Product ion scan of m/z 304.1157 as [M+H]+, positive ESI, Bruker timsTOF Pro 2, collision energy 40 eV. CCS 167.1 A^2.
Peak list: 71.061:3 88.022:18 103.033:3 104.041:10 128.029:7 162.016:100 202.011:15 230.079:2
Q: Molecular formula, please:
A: C12H21N3O2S2
Q: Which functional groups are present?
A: ester, aniline nitrogen, thioether
Q: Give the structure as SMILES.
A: CCOC(=O)C(Sc1nnc(N(C)C)s1)C(C)(C)C
Q: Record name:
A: ethyl 2-{[5-(dimethylamino)-1,3,4-thiadiazol-2-yl]sulfanyl}-3,3-dimethylbutanoate
